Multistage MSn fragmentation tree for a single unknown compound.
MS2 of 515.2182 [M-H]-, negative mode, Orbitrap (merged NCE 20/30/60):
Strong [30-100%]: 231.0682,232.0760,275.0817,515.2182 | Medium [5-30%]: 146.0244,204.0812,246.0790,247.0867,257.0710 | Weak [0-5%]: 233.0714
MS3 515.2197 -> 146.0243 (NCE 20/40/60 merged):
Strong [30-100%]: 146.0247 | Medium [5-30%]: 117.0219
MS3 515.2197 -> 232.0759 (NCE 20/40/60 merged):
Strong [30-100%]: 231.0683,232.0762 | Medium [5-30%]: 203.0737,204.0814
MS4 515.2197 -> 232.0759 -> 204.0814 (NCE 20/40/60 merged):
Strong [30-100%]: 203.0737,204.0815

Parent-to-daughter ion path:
C31H27N6O2- -(C23H23N5)-> C8H4NO2-
C31H27N6O2- -(C15H17N5O)-> C16H10NO- -(CO)-> C15H10N-
FORMULA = C31H28N6O2
SMILES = Cn1cnc(Cn2ccc3ccc(CNCc4[nH]c5ccccc5c4C4NC(=O)c5ccc(O)cc54)cc32)c1
